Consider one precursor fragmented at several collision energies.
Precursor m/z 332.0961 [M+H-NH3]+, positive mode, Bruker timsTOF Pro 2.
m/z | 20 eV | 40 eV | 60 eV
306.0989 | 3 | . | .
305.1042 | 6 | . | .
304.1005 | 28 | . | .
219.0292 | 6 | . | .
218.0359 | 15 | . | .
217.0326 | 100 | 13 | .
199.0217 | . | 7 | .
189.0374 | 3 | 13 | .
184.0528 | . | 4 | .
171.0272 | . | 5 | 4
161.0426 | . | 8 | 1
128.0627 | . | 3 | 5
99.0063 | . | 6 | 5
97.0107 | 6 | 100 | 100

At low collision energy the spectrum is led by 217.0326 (C12H9O2S+); at high energy, 97.0107 (C5H5S+) takes over.
Q: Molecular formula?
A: C17H20N2O4S
Q: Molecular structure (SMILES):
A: C(C)(COC)(NC(=O)c1cccc(OCc2cccs2)c1)C(N)=O
